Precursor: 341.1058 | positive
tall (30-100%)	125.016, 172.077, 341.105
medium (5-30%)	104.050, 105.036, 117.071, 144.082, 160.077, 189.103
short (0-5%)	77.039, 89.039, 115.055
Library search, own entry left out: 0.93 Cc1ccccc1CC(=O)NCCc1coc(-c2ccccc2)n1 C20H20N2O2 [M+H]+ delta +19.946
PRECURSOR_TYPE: [M+H]+
exact_mass_neutral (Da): 340.0979
Formula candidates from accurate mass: C19H17ClN2O2 (+2.0 ppm), C17H16N4O2S (-2.6 ppm), C10H21F4N2O2PS (-3.6 ppm), C10H10F2N10O2 (+8.5 ppm); 91 CHNOPSFCl formulas within 10 ppm
Suggest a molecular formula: C19H17ClN2O2
Structure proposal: O=C(Cc1ccccc1Cl)NCCc1coc(-c2ccccc2)n1
MS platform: Bruker timsTOF Pro 2
Energy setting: 20/40/60 eV combined
Collision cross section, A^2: 176.7
